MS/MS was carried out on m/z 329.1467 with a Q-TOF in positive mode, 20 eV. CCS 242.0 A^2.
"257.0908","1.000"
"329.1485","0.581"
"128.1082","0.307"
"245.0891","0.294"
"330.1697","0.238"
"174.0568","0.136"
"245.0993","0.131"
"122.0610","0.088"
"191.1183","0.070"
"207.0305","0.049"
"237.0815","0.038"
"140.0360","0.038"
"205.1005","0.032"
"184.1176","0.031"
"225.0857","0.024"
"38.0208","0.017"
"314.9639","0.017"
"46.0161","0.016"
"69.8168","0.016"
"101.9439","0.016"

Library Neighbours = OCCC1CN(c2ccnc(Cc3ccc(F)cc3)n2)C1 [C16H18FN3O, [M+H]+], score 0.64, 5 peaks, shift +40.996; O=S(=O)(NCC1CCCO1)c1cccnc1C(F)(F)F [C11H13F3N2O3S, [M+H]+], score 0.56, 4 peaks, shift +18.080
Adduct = [M+H]+
Neutral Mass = 328.1399
Candidate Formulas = C16H19F3N2O2 (-1.3 ppm), C12H26FN2O3PS (+2.6 ppm), C18H23ClF2O (-3.4 ppm), C12H23F2N2O4P (+9.4 ppm); 47 CHNOPSFCl formulas within 10 ppm
Formula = C16H19F3N2O2
Fragments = 257.0908 C12H12F3N2O+; 245.0891 C11H12F3N2O+; 128.1082 C7H14NO+
Groups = lactam, secondary amine, benzene ring, trifluoromethyl
Smiles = O=C1C(NC2CCOCC2)CCN1c1ccccc1C(F)(F)F
